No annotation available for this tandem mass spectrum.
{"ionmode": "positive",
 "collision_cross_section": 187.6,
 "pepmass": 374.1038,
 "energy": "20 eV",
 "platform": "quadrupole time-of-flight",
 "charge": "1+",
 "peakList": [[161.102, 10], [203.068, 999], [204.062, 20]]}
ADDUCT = [M+H]+
FORMULA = C17H18F3NO3S
SMILES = Cc1ccc(S(=O)(=O)NCc2ccc(COCC(F)(F)F)cc2)cc1
